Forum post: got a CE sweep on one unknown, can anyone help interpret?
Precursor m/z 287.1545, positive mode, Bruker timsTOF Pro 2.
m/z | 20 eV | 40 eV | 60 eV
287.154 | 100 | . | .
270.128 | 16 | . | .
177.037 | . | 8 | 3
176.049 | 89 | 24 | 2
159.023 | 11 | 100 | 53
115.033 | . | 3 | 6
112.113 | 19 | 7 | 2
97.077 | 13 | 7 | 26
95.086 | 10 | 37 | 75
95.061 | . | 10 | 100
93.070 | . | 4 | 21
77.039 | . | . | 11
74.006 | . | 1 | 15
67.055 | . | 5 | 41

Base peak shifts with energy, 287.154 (C12H23N4O2S+) first, then 95.061 (C5H7N2+) at the top of the ramp.
adduct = [M+H]+
formula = C12H22N4O2S
smiles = C1CCC(CN)C(NS(=O)(=O)c2cn(C)c(C)n2)C1
name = N-[2-(aminomethyl)cyclohexyl]-1,2-dimethyl-1H-imidazole-4-sulfonamide
